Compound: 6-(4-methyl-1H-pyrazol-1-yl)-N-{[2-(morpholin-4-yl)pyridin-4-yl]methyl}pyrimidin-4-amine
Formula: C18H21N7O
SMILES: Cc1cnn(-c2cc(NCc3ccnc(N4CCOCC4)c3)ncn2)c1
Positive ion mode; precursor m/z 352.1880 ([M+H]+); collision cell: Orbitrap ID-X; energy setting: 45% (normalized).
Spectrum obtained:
352.1876 (0.50) = C18H22N7O+
308.1618 (0.34) = C16H18N7+
270.1348 (0.05) = C14H16N5O+
243.1241 (0.05)
199.0978 (0.13)
178.1099 (0.23) = C10H14N2O+
177.1023 (1.00) = C10H13N2O+
176.0941 (0.16)
165.1023 (0.07) = C9H13N2O+
159.0916 (0.10) = C10H11N2+
147.0916 (0.15) = C9H11N2+
146.0837 (0.06) = C9H10N2+
134.0838 (0.39) = C8H10N2+
134.0599 (0.08) = C8H8NO+
133.0759 (0.36) = C8H9N2+
132.0681 (0.17) = C8H8N2+
121.0759 (0.20) = C7H9N2+
120.0681 (0.10) = C7H8N2+
106.0650 (0.16)
92.0493 (0.06) = C6H6N+
